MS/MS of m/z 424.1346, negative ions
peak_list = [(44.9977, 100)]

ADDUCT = [M+HCOO]-
CANDIDATE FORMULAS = C18H22FN3O3S (-0.5 ppm), C29H17N (+0.8 ppm), C16H24F2NO5P (+1.0 ppm), C13H29Cl2FN3O2P (+1.5 ppm), C12H22ClN7O5 (-1.8 ppm); 53 CHNOPSFCl formulas within 5 ppm
FORMULA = C18H22FN3O3S
RDBE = 9
GROUPS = amide, sulfone, benzene ring, pyrazole, aryl fluoride
SMILES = Cn1cc(C2CS(=O)(=O)CCCN2C(=O)CCc2ccccc2F)cn1
INSTRUMENT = Orbitrap ID-X
COLLISION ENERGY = 15% (normalized)
